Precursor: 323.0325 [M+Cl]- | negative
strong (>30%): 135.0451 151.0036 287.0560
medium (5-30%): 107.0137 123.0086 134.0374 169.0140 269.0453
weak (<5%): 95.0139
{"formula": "C15H12O6", "fragments": "287.0560 C15H11O6-; 269.0453 C15H9O5-; 151.0036 C7H3O4-; 135.0451 C8H7O2-; 134.0374 C8H6O2-", "neutral_losses": "ClH (hydrogen chloride) to 287.0560", "rdbe": "10", "class": "Phenylpropanoids and polyketides / Flavonoids", "name": "Isookanin", "smiles": "O=C1CC(c2ccc(O)c(O)c2)Oc2c1ccc(O)c2O", "main_genus": "Acacia", "instrument": "Orbitrap ID-X, MSn scans merged into one pseudo-MS2", "collision_energy": "NCE 15/20/40/60 merged"}
